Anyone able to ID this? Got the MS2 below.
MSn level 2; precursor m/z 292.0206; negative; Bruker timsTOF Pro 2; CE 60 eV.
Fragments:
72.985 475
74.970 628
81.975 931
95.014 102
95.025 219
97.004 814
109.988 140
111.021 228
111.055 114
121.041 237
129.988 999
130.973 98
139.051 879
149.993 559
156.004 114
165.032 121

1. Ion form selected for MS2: [M-H]-
2. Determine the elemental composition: C9H9F2N3O4S
3. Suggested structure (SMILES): O=C(O)C1CCC(C(=O)Nc2nnc(C(F)F)s2)O1
